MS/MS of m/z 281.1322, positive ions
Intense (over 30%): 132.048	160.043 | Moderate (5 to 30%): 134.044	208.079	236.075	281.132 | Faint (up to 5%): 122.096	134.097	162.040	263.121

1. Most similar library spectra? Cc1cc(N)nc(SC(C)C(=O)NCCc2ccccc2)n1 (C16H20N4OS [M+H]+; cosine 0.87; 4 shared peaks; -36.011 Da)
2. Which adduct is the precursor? [M+H]+
3. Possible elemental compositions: C14H20N2O2S (+1.3 ppm), C11H21FN2O3S (-2.7 ppm), C10H20N2O7 (-7.6 ppm), C14H17FN2O3 (+9.3 ppm), C11H22Cl2N4 (+9.9 ppm); 24 CHNOPSFCl formulas within 10 ppm
4. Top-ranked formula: C14H20N2O2S
5. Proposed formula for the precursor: C14H21N2O2S+
6. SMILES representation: Cc1ccc(NC(=O)CSCC(=O)N(C)C)cc1C
7. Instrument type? Bruker timsTOF Pro 2
8. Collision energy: 20 eV
9. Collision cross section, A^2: 168.2
